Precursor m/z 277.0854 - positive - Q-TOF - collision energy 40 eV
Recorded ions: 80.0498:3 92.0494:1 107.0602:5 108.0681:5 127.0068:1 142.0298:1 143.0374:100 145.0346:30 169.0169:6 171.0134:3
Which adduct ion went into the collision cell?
[M+H]+
Which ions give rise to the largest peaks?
169.0169 C7H6ClN2O+, 143.0374 C6H8ClN2+, 108.0681 C6H8N2+, 107.0602 C6H7N2+
m/z 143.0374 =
C6H8ClN2+
Which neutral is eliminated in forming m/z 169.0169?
C6H8N2
Anyone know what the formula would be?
C13H13ClN4O
Structure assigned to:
3-(3-chloro-2-methylpyridin-4-yl)-1-[(pyridin-4-yl)methyl]urea
In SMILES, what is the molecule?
Cc1nccc(NC(=O)NCc2ccncc2)c1Cl
